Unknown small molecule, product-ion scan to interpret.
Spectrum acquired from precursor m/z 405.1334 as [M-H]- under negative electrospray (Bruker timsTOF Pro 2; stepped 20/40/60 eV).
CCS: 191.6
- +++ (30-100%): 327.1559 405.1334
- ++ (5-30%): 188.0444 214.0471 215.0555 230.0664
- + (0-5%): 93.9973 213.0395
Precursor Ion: C15H20F3N6O2S-
Fragments: 327.1559 C14H18F3N6-, 230.0664 C8H7F3N5-, 215.0555 C8H6F3N4-, 93.9973 CH4NO2S-
Formula: C15H21F3N6O2S
Smiles: Cc1c(NCC2CCN(S(C)(=O)=O)CC2)nn2c(C(F)(F)F)nnc2c1C
